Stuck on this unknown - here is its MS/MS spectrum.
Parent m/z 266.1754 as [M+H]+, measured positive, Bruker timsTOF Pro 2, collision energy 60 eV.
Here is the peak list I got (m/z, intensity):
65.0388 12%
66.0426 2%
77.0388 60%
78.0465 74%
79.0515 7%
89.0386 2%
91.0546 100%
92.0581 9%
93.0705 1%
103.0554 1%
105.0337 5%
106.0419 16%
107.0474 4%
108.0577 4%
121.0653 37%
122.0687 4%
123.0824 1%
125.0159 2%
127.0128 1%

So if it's [M+H]+, the molecule itself is 266.1754 - 1.0073 = 265.1681 Da.
The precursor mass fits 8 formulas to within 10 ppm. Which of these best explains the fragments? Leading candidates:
C15H23NO3 +1.2 ppm, 91%
C10H24ClN5O +4.5 ppm, 9%
C9H24N5O2P +5.1 ppm, 33%
C8H20FN7O2 +7.1 ppm, 35%
C13H20FN5 -8.1 ppm, 73%
The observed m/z 108.0577 matches C7H8O+, which is contained in C15H23NO3 and absent from C13H20FN5.
Selected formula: C15H23NO3 (error +1.2 ppm, RDBE 5).
Reading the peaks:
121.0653 C8H9O+, loss of C7H15NO2
106.0419 C7H6O+, loss of C8H18NO2
91.0546 C7H7+, loss of C8H17NO3; benzyl/tropylium
78.0465 C6H6+, loss of C9H18NO3
77.0388 C6H5+, loss of C9H19NO3; phenyl
With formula C15H23NO3, the structure that explains the spectrum is COc1ccc(OC)c(CNC2CCC(O)CC2)c1.
